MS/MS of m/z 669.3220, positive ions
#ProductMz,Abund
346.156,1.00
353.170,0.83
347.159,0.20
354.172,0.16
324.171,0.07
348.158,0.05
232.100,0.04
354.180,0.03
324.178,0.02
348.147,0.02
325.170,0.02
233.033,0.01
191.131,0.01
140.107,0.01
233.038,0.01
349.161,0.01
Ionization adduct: [2M+Na]+. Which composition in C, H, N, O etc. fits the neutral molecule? C16H25N3O2S. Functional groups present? amide, urea, thiophene, long alkyl chain. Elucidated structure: CCNC(=O)c1cc(NC(=O)N2CCCCCCC2)c(C)s1. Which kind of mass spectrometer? Bruker timsTOF Pro 2. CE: 40 eV. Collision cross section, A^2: 256.5.
